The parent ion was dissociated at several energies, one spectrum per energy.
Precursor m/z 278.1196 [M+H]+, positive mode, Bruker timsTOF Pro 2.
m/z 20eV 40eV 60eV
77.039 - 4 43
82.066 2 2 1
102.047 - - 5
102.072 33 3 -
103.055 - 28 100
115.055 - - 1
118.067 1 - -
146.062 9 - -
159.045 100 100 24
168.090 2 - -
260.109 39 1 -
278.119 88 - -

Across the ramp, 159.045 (C10H7O2+) is the base peak at the low end and 103.055 (C8H7+) at the high end.
Fragments	260.109 C15H15FNO2+, 159.045 C10H7O2+, 103.055 C8H7+, 102.072 C5H9FN+
Formula	C15H16FNO3
Smiles	C(=O)(c1cc2cc(C)ccc2o1)N1CC(F)CC1CO
